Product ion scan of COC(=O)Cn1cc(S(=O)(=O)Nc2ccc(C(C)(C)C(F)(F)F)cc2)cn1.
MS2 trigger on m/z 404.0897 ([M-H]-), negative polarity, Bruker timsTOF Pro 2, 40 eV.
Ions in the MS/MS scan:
mass=404.0911;height=100, mass=202.0853;height=62, mass=107.0250;height=51, mass=201.0778;height=38, mass=344.0690;height=15, mass=132.0815;height=14, mass=240.0885;height=13, mass=334.0865;height=10, mass=389.0671;height=9, mass=123.0195;height=8, mass=310.0479;height=7, mass=139.0512;height=7
